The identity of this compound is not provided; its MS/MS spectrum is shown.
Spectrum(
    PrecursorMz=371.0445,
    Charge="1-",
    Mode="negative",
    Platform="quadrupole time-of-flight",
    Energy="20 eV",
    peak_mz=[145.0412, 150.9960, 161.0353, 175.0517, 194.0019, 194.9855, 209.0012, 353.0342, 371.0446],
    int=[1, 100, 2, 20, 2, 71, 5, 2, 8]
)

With [M-H]- as the ion type, we get M = 371.0445 + 1.0073 = 372.0518.
Mass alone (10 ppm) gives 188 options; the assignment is C18H13ClN2O5, error +1.3 ppm, RDBE 13.
Annotated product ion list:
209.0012 C10H6ClO3-, loss of C8H6N2O2
194.9855 C9H4ClO3-, loss of C9H8N2O2
175.0517 C9H7N2O2-, loss of C9H5ClO3
150.9960 C8H4ClO-, loss of C10H8N2O4
Fragment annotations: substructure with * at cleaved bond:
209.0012 *COC(=O)c1cc2cc(Cl)ccc2o1
194.9855 *OC(=O)c1cc2cc(Cl)ccc2o1
175.0517 *CC(=O)Nc1ccccc1C(N)=O
150.9960 *c1cc2cc(Cl)ccc2o1
Verdict: NC(=O)c1ccccc1NC(=O)COC(=O)c1cc2cc(Cl)ccc2o1 (formula C18H13ClN2O5).
